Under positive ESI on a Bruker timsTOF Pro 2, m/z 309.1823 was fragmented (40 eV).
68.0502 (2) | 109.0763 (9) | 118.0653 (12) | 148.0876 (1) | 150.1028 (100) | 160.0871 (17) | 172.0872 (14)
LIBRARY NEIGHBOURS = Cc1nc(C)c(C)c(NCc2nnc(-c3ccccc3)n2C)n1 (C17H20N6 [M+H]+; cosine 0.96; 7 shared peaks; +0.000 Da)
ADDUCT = [M+NH4]+
NEUTRAL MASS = 291.1471
CANDIDATE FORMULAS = C9H21N7O2S (+2.5 ppm), C16H21NO4 (+4.9 ppm), C11H19F2N5O2 (-7.6 ppm); 18 CHNOPSFCl formulas within 10 ppm
FORMULA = C16H21NO4
PRECURSOR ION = C16H25N2O4+
SMILES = CC(C)NC(=O)COc1ccc2c(c1)C(C)(C)CC(=O)O2
